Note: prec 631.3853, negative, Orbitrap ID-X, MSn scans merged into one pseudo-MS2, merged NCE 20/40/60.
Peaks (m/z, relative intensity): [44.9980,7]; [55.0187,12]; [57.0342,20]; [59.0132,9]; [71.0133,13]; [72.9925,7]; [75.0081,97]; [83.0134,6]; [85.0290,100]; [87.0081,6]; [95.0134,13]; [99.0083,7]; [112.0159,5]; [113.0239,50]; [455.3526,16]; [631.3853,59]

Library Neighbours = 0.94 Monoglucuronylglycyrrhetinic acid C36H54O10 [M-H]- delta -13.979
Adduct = [M-H]-
Formula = C36H56O9
Class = Terpene glycosides
Np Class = Terpenoids / Triterpenoids
Name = Calenduloside E
Smiles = CC1(C)CCC2(C(=O)O)CCC3(C)C(=CCC4C5(C)CCC(OC6OC(C(=O)O)C(O)C(O)C6O)C(C)(C)C5CCC43C)C2C1
